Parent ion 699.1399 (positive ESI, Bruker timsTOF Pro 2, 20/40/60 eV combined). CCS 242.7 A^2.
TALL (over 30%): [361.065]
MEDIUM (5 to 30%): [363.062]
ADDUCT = [2M+Na]+
FORMULA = C15H18N2O3S2
FRAGMENTS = 361.065 C15H18N2NaO3S2+
